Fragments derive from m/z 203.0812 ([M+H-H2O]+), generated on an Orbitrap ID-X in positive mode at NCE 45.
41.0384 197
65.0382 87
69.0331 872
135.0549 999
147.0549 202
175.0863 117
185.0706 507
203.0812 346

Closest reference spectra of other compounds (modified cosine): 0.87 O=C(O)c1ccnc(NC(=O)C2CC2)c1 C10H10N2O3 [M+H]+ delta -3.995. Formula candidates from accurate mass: C9H14F2N2S (-0.4 ppm), C11H12N2O3 (-1.4 ppm), C6H13ClN6O (+2.5 ppm); 4 CHNOPSFCl formulas within 5 ppm. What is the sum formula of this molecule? C11H12N2O3. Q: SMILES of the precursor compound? O=C(O)CCCNc1nc2ccccc2o1.
